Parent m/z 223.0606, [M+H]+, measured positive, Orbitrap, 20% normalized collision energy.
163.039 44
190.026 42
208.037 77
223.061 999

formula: C11H10O5
precursor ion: C11H11O5+
neutral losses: CH3 (a methyl radical) to 208.037
class: Coumarins and derivatives / Hydroxycoumarins
np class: Shikimates and Phenylpropanoids > Coumarins > Simple coumarins
groups: phenol, methoxy, benzene ring
smiles: c12oc(=O)ccc1cc(OC)c(O)c2OC
name: Isofraxidin
reported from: Eleutherococcus senticosus, Artemisia minor, Artemisia annua, Toona ciliata, among others
